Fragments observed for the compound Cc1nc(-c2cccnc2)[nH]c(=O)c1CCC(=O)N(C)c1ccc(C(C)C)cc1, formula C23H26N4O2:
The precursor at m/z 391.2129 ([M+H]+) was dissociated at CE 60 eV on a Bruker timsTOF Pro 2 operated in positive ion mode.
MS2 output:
96.0445,0.03
105.0450,0.14 <C6H5N2+>
143.0609,0.02
157.0771,0.09
158.0846,0.54
159.0562,0.07
172.0893,0.06 <C10H10N3+>
185.0594,0.14
200.0828,1.00 <C11H10N3O+>
214.0982,0.19 <C12H12N3O+>
242.0931,0.10 <C13H12N3O2+>
CCS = 212.3
